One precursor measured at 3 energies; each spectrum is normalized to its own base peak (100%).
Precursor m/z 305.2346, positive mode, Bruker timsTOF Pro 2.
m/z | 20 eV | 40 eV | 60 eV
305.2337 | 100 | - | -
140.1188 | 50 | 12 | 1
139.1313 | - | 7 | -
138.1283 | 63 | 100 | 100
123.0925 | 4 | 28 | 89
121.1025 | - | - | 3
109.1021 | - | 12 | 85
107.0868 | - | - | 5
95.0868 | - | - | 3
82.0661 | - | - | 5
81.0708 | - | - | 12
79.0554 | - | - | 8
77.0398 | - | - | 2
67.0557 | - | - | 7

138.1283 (C9H16N+) becomes the base peak at high energy, while 305.2337 (C17H29N4O+) holds that role at low energy.
1. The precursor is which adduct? [M+H]+
2. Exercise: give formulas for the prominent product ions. 140.1188 C7H14N3+; 138.1283 C9H16N+; 123.0925 C7H11N2+; 109.1021 C8H13+; 81.0708 C6H9+
3. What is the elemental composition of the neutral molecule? C17H28N4O
4. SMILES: Cc1cc(CCNC(=O)C2NCCC3CCCCC32)nn1C
5. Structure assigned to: N-[2-(1,5-dimethyl-1H-pyrazol-3-yl)ethyl]-decahydroisoquinoline-1-carboxamide
